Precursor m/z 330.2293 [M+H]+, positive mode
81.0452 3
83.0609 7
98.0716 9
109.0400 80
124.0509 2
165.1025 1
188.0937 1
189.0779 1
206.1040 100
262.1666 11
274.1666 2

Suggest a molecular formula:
C18H27N5O
Top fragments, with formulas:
262.1666 C13H20N5O+; 206.1040 C9H12N5O+; 109.0400 C5H5N2O+
Resolved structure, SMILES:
Cc1c(NC(=O)c2cnn(C(C)(C)C)c2C)cnn1C1CCCC1
Instrument:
Bruker timsTOF Pro 2
CE:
40 eV
Collision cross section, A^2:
193.9
